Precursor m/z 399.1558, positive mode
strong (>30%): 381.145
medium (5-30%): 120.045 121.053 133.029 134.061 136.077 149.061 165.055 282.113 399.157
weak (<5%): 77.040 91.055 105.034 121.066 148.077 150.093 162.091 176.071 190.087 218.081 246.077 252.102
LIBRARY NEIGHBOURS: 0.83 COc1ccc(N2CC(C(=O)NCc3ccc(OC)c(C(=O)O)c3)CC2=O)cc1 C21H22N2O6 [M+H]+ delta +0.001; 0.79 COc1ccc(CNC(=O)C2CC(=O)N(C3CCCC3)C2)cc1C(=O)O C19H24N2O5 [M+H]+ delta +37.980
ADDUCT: [M+H]+
NEUTRAL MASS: 398.1478
FORMULA: C21H22N2O6
DIAGNOSTIC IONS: 105.034 = benzoyl
SMILES: C(=O)(NCc1ccc(OC)c(C(=O)O)c1)C1CC(=O)N(c2ccccc2OC)C1
INSTRUMENT: Bruker timsTOF Pro 2
COLLISION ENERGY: stepped 20/40/60 eV
CCS: 190.3
